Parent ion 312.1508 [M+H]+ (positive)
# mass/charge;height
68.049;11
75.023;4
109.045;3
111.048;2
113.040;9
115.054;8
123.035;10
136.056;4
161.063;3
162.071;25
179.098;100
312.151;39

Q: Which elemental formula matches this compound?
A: C18H18FN3O
Q: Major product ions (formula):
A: 179.098 C10H12FN2+, 162.071 C10H9FN+, 68.049 C4H6N+
Q: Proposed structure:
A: Cc1cccc(NC(=O)N(C2=NCCC2)c2cccc(F)c2)c1
Q: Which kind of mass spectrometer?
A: Orbitrap ID-X, MSn scans merged into one pseudo-MS2
Q: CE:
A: NCE 15/20/30/40/60 merged
